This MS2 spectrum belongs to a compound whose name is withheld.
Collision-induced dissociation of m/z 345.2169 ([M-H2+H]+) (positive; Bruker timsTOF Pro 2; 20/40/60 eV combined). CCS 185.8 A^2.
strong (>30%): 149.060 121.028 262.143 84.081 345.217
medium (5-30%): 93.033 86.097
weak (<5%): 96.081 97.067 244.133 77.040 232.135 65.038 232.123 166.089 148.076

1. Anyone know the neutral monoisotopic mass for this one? 346.2256
2. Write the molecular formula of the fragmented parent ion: C20H29N2O3+
3. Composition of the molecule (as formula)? C20H30N2O3
4. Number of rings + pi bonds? 7
5. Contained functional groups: amide, tertiary amine, benzene ring, piperidine
6. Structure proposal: CCOc1ccc(C(=O)NCC2(N3CCCCC3)CCOCC2)cc1
